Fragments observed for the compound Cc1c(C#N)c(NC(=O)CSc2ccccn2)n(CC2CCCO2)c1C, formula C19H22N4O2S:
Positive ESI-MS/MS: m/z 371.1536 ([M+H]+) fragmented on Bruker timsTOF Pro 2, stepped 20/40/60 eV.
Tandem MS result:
abundant: 124.022, 152.017, 354.128. less abundant: 78.034, 220.145, 255.047, 260.139, 268.054, 269.062, 270.066, 356.126, 371.154.
